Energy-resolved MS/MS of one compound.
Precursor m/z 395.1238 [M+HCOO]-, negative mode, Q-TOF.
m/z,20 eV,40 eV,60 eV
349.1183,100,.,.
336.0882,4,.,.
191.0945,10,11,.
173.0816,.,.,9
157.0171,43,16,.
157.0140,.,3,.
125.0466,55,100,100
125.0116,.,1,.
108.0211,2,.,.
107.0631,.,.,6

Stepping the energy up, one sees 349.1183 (C15H18ClN6O2-) lose its lead to 125.0466 (C4H5N4O-).
Chemical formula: C15H19ClN6O2. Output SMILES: Cn1cc(Cl)cc1C(=O)N1CCC(n2cnc(C(N)=O)c2N)CC1.
